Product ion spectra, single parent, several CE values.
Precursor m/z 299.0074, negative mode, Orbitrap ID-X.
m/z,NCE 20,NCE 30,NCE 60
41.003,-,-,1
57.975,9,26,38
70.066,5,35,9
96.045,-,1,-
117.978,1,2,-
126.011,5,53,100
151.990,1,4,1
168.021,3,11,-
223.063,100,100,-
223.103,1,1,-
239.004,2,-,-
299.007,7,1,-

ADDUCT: [M-H]-
FRAGMENTS: 168.021 C8H7ClNO-, 57.975 CNS-
FORMULA: C12H13ClN2OS2
SMILES: C(CC(=O)Nc1ccc(Cl)cc1)SC1=NCCS1
